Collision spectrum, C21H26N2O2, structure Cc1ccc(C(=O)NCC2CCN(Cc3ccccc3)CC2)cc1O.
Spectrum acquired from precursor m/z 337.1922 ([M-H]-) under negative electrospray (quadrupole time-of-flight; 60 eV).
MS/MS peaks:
**BIG PEAKS** 162.056 [C9H8NO2-]
**MID-SIZE PEAKS** 106.042 [C7H6O-] 107.050 [C7H7O-] 161.047 [C9H7NO2-] 190.087 [C11H12NO2-] 245.130 [C14H17N2O2-]
**SMALL PEAKS** 150.055 [C8H8NO2-] 188.071 [C11H10NO2-]
CCS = 202.2
